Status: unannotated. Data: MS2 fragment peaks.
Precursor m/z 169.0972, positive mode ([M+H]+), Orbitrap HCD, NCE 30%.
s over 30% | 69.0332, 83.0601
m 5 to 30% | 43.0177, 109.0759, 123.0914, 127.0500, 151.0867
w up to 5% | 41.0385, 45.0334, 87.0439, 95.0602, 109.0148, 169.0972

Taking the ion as [M+H]+, the neutral mass is 169.0972 - 1.0073 = 168.0899 Da.
Within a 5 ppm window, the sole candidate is C8H12N2O2 (error +0.3 ppm, RDBE 4).
Interpretation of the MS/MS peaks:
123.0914 C7H11N2+, loss of formic acid (or H2O + CO) (CH2O2)
109.0759 C6H9N2+, loss of C2H4O2
83.0601 C4H7N2+, loss of C4H6O2
69.0332 C4H5O+, loss of C4H8N2O
43.0177 C2H3O+, loss of C6H10N2O
All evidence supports C8H12N2O2 with the connectivity Cc1ccn(CC(C)C(=O)O)n1.
